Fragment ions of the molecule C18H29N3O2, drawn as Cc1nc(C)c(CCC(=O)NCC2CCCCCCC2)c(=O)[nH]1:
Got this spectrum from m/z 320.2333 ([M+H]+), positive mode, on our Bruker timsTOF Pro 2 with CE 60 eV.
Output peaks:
mass <- c(69.034, 82.066, 92.050, 96.045, 110.061, 133.077, 137.071, 151.087, 179.082)
i <- c(2, 6, 2, 30, 29, 4, 55, 100, 9)
ion <- c("C4H5O+", "C5H8N+", "C6H6N+", "C5H6NO+", "C6H8NO+", "C8H9N2+", "C7H9N2O+", "C8H11N2O+", "C9H11N2O2+")
